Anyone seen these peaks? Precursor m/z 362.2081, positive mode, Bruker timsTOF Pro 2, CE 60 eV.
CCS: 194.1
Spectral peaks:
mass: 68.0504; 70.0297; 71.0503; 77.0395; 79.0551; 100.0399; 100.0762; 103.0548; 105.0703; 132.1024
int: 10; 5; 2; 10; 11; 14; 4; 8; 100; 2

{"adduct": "[M+H]+", "neutral_mass": "361.2002", "precursor_ion": "C19H28N3O4+", "fragments": "105.0703 C8H9+; 103.0548 C8H7+; 100.0762 C5H10NO+; 100.0399 C4H6NO2+; 79.0551 C6H7+; 77.0395 C6H5+; 70.0297 C3H4NO+; 68.0504 C4H6N+", "diagnostic_ions": "77.0395 = phenyl", "formula": "C19H27N3O4", "rdbe": "8", "groups": "lactam, methoxy, urea, benzene ring, pyrrolidine", "smiles": "COC1CN(C(=O)NC2CCN(Cc3ccc(C)cc3)C2=O)CC1OC"}
